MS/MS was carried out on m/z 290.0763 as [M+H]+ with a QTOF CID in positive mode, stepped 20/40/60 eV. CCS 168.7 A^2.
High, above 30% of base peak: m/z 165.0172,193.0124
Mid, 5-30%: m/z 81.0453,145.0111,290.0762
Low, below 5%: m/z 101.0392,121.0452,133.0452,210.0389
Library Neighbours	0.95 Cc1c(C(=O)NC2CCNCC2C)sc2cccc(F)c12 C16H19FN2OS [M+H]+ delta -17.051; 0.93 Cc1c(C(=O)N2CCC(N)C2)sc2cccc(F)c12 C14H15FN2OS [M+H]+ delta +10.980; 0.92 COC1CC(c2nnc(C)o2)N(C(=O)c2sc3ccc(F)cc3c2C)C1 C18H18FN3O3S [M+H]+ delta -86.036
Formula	C14H12FN3OS
Groups	amide, benzene ring, thiophene, imidazole, aryl fluoride
Smiles	Cc1c(C(=O)NCc2ncc[nH]2)sc2cccc(F)c12
